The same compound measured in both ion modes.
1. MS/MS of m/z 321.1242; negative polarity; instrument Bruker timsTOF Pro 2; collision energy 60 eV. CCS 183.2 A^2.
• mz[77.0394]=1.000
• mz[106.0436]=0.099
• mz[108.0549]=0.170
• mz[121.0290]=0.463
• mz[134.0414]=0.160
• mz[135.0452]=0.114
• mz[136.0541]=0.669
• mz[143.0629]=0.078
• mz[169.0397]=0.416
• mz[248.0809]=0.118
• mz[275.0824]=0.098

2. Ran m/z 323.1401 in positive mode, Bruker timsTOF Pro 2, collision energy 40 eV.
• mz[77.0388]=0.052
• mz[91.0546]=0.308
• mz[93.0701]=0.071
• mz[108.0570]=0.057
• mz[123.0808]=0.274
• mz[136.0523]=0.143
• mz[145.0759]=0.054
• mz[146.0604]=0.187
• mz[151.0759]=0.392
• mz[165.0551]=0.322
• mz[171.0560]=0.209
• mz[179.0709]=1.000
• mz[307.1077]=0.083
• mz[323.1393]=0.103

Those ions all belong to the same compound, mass 322.1315 from 321.1242 as [M-H]-; 322.1328 from 323.1401 as [M+H]+.
1. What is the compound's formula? C19H18N2O3
2. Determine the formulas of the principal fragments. from the [M+H]+ precursor, 179.0709 C10H11O3+, 165.0551 C9H9O3+, 151.0759 C9H11O2+, 123.0808 C8H11O+, 91.0546 C7H7+
3. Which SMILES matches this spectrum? COc1cc(C(=O)Nc2cncc3ccccc23)cc(OC)c1C
4. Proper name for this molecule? N-(isoquinolin-4-yl)-3,5-dimethoxy-4-methylbenzamide
